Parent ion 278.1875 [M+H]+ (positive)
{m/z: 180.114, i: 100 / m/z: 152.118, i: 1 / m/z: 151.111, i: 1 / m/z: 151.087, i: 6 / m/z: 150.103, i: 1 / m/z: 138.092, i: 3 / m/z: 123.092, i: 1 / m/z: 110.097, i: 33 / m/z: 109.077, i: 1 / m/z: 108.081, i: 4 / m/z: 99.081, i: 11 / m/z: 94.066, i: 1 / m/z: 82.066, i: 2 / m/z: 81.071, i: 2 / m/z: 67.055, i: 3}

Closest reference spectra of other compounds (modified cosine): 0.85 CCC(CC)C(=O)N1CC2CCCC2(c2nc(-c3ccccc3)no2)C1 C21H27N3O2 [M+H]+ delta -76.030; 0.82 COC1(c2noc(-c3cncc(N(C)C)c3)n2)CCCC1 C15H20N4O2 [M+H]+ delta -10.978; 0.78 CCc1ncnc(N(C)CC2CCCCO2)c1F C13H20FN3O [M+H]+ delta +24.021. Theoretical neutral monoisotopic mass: 277.1790. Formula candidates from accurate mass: C13H28NO3P (-1.6 ppm), C14H28ClNO2 (-2.3 ppm), C15H23N3O2 (+4.3 ppm); 9 CHNOPSFCl formulas within 10 ppm. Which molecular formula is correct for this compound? C15H23N3O2. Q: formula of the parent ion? C15H24N3O2+. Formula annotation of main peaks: 180.114 C9H14N3O+, 151.087 C8H11N2O+, 110.097 C7H12N+, 108.081 C7H10N+, 99.081 C6H11O+. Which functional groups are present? methoxy, tertiary amine, piperidine, pyrrolidine. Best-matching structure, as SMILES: COC1(c2noc(C34CCCN(CC3)C4)n2)CCCC1. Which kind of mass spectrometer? Bruker timsTOF Pro 2. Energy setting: 40 eV.
